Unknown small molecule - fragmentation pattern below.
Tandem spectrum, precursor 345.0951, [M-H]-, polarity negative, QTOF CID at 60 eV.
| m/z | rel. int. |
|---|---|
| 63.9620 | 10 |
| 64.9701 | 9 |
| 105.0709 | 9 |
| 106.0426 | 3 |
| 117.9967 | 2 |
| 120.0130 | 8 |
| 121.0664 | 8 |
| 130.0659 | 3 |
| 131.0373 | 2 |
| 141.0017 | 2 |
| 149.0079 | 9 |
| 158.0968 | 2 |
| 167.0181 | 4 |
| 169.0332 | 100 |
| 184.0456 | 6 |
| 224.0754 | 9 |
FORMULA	C14H22N2O4S2
SMILES	CCc1ccccc1S(=O)(=O)N(CCNS(C)(=O)=O)C1CC1
